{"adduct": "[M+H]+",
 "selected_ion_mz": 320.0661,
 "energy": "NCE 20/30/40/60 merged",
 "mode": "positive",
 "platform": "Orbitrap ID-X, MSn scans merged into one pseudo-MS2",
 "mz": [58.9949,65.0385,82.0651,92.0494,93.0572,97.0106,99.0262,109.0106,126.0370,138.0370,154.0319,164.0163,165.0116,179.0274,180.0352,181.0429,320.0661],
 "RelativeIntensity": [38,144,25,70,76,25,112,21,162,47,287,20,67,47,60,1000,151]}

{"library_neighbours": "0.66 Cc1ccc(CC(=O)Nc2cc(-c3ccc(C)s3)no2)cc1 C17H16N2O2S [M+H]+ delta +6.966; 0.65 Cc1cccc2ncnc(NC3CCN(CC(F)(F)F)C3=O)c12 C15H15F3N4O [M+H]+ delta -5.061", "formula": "C15H11F2N3OS", "fragments": "181.0429 C8H9N2OS+; 180.0352 C8H8N2OS+; 179.0274 C8H7N2OS+; 165.0116 C7H5N2OS+", "smiles": "Cc1sc2ncn(N=Cc3c(F)cccc3F)c(=O)c2c1C", "name": "3-[(2,6-difluorobenzylidene)amino]-5,6-dimethylthieno[2,3-d]pyrimidin-4(3H)-one"}
